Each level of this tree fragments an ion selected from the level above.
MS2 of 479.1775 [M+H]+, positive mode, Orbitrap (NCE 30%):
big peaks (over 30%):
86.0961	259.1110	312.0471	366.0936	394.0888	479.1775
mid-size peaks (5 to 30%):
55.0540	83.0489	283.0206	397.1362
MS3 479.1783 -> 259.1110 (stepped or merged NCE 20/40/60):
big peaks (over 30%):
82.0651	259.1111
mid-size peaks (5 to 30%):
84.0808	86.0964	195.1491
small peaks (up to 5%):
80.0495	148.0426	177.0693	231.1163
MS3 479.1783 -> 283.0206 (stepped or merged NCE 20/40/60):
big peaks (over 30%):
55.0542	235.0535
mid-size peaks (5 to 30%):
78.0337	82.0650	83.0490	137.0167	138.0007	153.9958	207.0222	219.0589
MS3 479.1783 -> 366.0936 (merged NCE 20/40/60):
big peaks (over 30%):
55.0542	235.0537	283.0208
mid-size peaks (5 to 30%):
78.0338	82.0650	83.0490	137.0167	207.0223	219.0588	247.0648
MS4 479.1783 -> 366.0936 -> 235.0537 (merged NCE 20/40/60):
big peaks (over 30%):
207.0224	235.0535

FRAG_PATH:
C22H31N4O4S2+ -(C11H12N2OS)-> C11H19N2O3S+
C22H31N4O4S2+ -(C11H20N2O)-> C11H11N2O3S2+
C22H31N4O4S2+ -(C6H11NO)-> C16H20N3O3S2+
Question: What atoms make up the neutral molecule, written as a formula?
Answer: C22H30N4O4S2
Question: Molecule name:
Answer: 1-{[5-(5-CYCLOBUTYL-1,2,4-OXADIAZOL-3-YL)-2-METHYLTHIOPHEN-3-YL]SULFONYL}-4-(PIPERIDINE-1-CARBONYL)PIPERIDINE
Question: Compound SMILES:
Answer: Cc1sc(-c2noc(C3CCC3)n2)cc1S(=O)(=O)N1CCC(C(=O)N2CCCCC2)CC1
